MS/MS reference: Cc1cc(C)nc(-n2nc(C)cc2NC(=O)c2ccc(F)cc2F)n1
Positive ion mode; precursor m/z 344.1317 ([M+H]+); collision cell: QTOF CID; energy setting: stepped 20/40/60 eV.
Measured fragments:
{"peaks": [[113.0200,30],[140.0311,3],[141.0151,100],[220.0687,56],[326.1213,7],[344.1321,68]]}
CCS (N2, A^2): 174.8
